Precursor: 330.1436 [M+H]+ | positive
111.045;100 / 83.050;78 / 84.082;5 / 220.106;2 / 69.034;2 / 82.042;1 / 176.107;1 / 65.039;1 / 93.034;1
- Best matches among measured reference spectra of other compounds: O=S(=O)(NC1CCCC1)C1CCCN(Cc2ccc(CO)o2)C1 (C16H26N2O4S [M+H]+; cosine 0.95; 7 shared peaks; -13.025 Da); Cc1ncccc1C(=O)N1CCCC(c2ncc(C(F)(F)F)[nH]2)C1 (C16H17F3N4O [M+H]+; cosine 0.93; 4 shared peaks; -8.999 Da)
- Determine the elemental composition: C15H18F3N3O2
- Fragment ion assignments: 111.045 C6H7O2+; 84.082 C5H10N+; 83.050 C5H7O+
- Which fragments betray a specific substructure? 84.082 = tetrahydropyridinium (piperidine type)
- Translate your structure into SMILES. OCc1ccc(CN2CCC(n3ccc(C(F)(F)F)n3)CC2)o1
- Instrument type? Bruker timsTOF Pro 2
- Energy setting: 40 eV
